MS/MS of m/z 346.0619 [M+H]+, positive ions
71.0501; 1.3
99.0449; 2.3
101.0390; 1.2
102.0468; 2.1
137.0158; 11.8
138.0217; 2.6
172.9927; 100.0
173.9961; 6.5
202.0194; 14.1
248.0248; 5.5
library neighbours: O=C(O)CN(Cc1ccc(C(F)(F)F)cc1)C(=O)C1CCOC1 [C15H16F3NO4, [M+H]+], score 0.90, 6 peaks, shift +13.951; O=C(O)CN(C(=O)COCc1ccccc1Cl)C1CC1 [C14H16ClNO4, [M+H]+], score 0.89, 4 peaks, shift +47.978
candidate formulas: C7H8F5N9S (+0.8 ppm), C10H19NO8S2 (-1.7 ppm), C15H17Cl2NO4 (+3.4 ppm), C9H12ClN9O2S (+6.7 ppm); 106 CHNOPSFCl formulas within 10 ppm
formula: C15H17Cl2NO4
groups: carboxylic acid; amide; benzene ring; aryl chloride
smiles: O=C(O)CN(CCc1ccc(Cl)cc1Cl)C(=O)C1CCOC1
instrument: Bruker timsTOF Pro 2
collision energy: 40 eV
ccs: 170.4
